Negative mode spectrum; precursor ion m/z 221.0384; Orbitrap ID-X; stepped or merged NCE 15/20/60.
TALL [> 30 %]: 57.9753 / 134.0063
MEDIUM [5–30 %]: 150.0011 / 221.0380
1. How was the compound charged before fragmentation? [M-H]-
2. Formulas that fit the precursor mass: C10H10N2O2S (-2.8 ppm), C8H4F2N6 (-3.9 ppm), C12H11ClO2 (+4.1 ppm); 9 CHNOPSFCl formulas within 5 ppm
3. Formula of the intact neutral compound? C10H10N2O2S
4. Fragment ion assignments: 134.0063 C7H4NS-
5. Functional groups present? carboxylic acid; benzene ring; thiazole
6. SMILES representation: CN(CC(=O)O)c1nc2ccccc2s1
